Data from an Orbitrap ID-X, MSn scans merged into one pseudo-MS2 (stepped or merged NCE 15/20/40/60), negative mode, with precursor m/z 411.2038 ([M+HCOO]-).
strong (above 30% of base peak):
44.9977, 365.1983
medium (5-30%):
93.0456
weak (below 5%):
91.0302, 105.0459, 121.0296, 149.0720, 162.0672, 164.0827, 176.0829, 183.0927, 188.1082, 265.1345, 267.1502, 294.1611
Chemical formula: C21H26N4O2
Give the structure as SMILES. CCNC(=O)c1ccc(NCc2cccc(C(=O)N3CCCCC3)c2)nc1
